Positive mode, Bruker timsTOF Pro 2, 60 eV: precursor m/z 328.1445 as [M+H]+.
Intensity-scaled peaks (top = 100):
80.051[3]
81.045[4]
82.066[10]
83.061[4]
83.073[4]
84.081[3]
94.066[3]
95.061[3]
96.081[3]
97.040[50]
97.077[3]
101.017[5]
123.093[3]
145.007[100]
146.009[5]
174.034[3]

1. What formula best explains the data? C13H21N5O3S
2. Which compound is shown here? 1-{1-[(1-methyl-1H-pyrazol-5-yl)sulfonyl]piperidin-3-yl}piperazin-2-one
3. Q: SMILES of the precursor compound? O=C1CNCCN1C1CCCN(S(=O)(=O)c2ccnn2C)C1
